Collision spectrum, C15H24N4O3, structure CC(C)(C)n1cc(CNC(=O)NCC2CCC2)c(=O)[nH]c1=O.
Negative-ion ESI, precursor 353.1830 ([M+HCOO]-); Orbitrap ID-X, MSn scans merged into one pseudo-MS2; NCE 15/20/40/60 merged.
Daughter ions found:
307.177 : 100 C15H23N4O3- | 264.171 : 77 | 41.998 : 74 CNO- | 221.166 : 70 | 110.098 : 28 | 124.077 : 21 C7H10NO- | 44.998 : 20 | 196.109 : 14 C9H14N3O2- | 52.019 : 7 C3H2N- | 68.014 : 5 C3H2NO- | 65.998 : 4 C3NO- | 153.103 : 4 C8H13N2O-
